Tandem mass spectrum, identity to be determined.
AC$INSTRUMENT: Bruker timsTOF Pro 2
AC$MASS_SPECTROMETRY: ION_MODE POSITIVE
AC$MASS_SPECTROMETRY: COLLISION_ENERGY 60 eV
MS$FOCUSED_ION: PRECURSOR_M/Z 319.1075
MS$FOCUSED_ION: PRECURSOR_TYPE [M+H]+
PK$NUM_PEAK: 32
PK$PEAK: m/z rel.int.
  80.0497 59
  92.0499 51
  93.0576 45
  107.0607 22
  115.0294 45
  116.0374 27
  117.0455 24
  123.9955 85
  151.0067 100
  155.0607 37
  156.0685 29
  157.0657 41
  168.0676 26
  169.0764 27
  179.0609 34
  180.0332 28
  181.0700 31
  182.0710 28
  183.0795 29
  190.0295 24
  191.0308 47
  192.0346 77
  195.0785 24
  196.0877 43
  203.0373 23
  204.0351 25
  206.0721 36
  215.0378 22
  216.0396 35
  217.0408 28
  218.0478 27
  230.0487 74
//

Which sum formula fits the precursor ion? C14H16ClN6O+. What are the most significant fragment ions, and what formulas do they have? 230.0487 C12H9ClN3+, 196.0877 C12H10N3+, 192.0346 C9H7ClN3+, 151.0067 C7H4ClN2+, 123.9955 C6H3ClN+, 115.0294 C7H3N2+, 92.0499 C6H6N+, 80.0497 C5H6N+. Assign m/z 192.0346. C9H7ClN3+. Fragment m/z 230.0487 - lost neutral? C2H7N3O. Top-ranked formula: C14H15ClN6O. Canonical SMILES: COC1CN(c2nc(C)c(C#N)cc2Cl)CC1c1c[nH]nn1.
